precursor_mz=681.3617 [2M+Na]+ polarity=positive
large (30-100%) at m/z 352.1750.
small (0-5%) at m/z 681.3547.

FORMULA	C17H23N5O2
RDBE	9
INSTRUMENT	Bruker timsTOF Pro 2
COLLISION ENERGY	stepped 20/40/60 eV
CCS	273.9
